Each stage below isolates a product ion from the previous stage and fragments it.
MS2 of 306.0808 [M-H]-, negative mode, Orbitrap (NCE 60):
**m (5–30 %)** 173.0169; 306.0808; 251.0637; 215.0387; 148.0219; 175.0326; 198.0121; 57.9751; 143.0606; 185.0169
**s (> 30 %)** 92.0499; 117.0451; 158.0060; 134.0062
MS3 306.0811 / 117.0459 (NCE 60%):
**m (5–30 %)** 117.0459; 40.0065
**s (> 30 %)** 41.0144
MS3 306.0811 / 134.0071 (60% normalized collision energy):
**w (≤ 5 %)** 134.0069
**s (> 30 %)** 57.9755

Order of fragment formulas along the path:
C16H12N5S-, minus C9H8N4 gives C7H4NS-
Q: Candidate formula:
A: C16H13N5S
Q: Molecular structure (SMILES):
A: Nc1[nH]nc(Nc2ccccc2)c1-c1nc2ccccc2s1
